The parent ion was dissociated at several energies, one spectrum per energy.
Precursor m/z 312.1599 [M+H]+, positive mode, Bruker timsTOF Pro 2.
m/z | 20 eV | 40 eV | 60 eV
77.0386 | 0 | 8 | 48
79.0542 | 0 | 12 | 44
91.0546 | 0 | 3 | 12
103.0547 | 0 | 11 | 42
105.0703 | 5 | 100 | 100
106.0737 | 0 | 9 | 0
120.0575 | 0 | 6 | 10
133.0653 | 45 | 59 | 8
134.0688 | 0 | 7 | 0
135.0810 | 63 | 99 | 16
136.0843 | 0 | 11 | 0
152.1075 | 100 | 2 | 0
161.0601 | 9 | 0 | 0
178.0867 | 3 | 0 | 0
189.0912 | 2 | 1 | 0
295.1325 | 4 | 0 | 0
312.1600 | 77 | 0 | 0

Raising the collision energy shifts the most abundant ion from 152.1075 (C9H14NO+) to 105.0703 (C8H9+).
Formula	C19H21NO3
Smiles	COc1cccc(CCNC(=O)C2COc3ccccc3C2)c1
